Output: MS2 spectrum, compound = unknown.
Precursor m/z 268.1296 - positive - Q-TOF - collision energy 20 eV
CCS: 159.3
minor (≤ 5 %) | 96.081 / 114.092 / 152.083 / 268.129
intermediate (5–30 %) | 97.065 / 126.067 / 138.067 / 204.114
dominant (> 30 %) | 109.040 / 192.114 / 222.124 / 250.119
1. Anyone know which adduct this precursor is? [M+H]+
2. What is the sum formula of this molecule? C12H17N3O4
3. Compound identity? 4-{[(5-methyl-1H-pyrazol-3-yl)formamido]methyl}oxane-4-carboxylic acid
4. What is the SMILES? Cc1cc(C(=O)NCC2(C(=O)O)CCOCC2)n[nH]1
